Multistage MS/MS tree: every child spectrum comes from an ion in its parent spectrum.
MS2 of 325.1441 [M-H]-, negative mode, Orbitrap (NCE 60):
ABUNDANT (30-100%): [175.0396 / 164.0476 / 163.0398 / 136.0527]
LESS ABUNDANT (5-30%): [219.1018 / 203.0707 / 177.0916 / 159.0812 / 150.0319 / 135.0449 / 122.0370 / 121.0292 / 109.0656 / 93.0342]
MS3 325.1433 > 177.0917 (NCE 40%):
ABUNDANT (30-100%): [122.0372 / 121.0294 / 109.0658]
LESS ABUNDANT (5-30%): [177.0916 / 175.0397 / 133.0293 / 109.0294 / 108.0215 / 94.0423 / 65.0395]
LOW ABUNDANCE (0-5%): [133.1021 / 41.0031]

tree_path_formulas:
C20H21O4- -(C9H8O2)-> C11H13O2-
{"formula": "C20H22O4", "class": "Phenylpropanoids and polyketides > Linear 1,3-diarylpropanoids > Chalcones and dihydrochalcones", "smiles": "CC(C)=CCc1c(O)ccc(C(=O)CCc2ccc(O)cc2)c1O"}
